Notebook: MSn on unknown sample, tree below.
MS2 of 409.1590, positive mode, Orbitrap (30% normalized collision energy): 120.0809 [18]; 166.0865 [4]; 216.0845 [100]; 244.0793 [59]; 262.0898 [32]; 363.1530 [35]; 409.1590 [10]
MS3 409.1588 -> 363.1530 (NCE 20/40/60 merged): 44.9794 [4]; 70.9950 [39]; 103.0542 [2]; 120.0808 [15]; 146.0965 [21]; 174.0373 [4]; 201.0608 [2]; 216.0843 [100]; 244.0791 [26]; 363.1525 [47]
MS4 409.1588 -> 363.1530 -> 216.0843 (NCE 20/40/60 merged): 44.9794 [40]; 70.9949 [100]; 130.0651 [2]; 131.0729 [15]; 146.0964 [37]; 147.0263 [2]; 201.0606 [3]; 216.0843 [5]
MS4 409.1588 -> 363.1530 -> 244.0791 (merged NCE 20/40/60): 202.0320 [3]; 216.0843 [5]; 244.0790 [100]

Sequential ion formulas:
C23H25N2O3S+ -(CH2O2)-> C22H23N2OS+ -(C9H9NO)-> C13H14NS+
C23H25N2O3S+ -(CH2O2)-> C22H23N2OS+ -(C8H9N)-> C14H14NOS+
{"adduct": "[M+H]+", "formula": "C23H24N2O3S", "smiles": "CC(C)c1ccc(-c2nc(CC(=O)NC(Cc3ccccc3)C(=O)O)cs2)cc1"}
